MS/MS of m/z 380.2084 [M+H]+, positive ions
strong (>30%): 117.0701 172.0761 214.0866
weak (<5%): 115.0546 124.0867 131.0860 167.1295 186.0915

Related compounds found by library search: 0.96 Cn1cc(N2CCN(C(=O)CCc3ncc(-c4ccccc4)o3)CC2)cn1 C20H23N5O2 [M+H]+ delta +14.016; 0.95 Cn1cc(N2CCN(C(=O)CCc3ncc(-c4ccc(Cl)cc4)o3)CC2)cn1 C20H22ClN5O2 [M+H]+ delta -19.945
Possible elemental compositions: C14H30F4N3O2P (-0.1 ppm), C21H25N5O2 (+0.8 ppm), C21H33NOS2 (+2.0 ppm), C13H29F4N5OS (-4.7 ppm), C19H35Cl2NO2 (-8.9 ppm); 43 CHNOPSFCl formulas within 10 ppm
Which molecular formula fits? C21H25N5O2
Key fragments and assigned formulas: 214.0866 C13H12NO2+; 186.0915 C12H12NO+; 172.0761 C11H10NO+; 167.1295 C8H15N4+
functional_groups: amide; benzene ring; piperazine; pyrazole
Structure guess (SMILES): Cc1ccc(-c2cnc(CCC(=O)N3CCN(c4cnn(C)c4)CC3)o2)cc1
Instrument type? Bruker timsTOF Pro 2
Which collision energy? 40 eV
CCS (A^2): 205.3
